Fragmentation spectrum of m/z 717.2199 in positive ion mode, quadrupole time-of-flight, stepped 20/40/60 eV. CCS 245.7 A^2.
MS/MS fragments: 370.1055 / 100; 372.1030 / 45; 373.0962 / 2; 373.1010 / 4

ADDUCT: [2M+Na]+
FORMULA: C16H18ClN5O2
